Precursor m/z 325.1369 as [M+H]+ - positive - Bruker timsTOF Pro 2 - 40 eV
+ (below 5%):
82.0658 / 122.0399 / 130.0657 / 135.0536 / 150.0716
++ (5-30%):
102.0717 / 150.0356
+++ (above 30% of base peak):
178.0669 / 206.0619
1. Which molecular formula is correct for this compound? C16H18F2N2O3
2. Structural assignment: O=C1CCCN1c1ccc(F)c(C(=O)N2CC(F)CC2CO)c1
